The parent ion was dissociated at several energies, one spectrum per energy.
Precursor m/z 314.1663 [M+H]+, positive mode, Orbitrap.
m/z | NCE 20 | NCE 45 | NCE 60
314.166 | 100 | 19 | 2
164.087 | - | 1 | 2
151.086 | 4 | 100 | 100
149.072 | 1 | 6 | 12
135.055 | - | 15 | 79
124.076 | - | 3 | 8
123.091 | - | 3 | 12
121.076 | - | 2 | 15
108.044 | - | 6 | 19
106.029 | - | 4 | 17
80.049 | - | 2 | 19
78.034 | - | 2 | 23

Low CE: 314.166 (C18H21FN3O+) most intense. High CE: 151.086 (C8H11N2O+) most intense.
Which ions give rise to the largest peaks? 151.086 C8H11N2O+; 135.055 C7H7N2O+; 123.091 C7H11N2+; 121.076 C7H9N2+; 108.044 C6H6NO+; 106.029 C6H4NO+; 80.049 C5H6N+; 78.034 C5H4N+
Proposed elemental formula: C18H20FN3O
Suggested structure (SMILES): CN(C)c1ccc(C(=O)N2CCC(c3ccccc3F)C2)cn1
